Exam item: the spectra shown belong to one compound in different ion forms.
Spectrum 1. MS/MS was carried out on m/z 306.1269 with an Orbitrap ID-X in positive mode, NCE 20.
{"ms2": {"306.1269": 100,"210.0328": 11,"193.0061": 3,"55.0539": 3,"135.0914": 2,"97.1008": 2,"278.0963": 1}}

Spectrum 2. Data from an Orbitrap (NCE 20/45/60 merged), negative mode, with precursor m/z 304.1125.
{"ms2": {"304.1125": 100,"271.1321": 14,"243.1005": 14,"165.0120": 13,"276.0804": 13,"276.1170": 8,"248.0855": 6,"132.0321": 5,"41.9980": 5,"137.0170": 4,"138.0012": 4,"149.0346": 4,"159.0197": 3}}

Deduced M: 305.1196 from 306.1269 as [M+H]+; 305.1198 from 304.1125 as [M-H]-.
1. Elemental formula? C15H19N3O2S
2. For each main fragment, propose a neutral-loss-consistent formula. from the [M+H]+ precursor, 210.0328 C8H8N3O2S+
3. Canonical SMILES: CCC1(CNC(=O)c2cnc3c(c2)NC(=O)CS3)CCC1
